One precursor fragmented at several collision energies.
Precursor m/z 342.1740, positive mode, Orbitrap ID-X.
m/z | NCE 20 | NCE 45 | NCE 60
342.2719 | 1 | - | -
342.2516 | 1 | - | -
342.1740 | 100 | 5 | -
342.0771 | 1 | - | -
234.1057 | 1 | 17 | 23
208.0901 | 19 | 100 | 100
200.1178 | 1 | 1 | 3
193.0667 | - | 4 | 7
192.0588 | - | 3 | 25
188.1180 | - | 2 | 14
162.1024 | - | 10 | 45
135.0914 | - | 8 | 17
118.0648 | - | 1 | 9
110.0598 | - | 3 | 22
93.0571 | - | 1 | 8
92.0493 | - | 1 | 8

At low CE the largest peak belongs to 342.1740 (C18H24N5S+); by high CE, 208.0901 (C10H14N3S+) is largest.
Ion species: [M+H]+
Label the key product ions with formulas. 234.1057 C12H16N3S+; 208.0901 C10H14N3S+; 192.0588 C9H10N3S+; 188.1180 C11H14N3+; 162.1024 C9H12N3+; 135.0914 C8H11N2+
Which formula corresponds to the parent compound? C18H23N5S
Report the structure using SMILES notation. c1cccnc1CN1CCN(c2cc(C3CC3)nc(SC)n2)CC1
